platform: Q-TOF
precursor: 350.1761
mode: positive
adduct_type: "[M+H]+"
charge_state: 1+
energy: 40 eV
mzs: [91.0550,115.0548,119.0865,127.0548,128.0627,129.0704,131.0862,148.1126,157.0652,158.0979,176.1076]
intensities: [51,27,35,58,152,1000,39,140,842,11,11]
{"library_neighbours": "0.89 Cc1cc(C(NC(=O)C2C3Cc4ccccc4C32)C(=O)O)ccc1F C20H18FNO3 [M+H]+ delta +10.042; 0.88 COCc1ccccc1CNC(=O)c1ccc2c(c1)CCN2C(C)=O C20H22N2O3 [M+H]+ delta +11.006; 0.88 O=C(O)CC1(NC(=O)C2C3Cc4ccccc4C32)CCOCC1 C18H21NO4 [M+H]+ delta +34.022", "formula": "C22H23NO3", "fragments": "157.0652 C11H9O+, 129.0704 C10H9+, 128.0627 C10H8+", "smiles": "CCC(CNC(=O)C1C2Cc3ccccc3C21)(C(=O)O)c1ccccc1"}
